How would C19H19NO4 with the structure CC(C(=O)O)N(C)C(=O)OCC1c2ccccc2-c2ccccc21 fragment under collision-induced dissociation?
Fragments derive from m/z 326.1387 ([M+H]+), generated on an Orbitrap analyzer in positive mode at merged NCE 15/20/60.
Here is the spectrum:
Intense (30-100%): 179.0856,178.0779,104.0703,58.0649
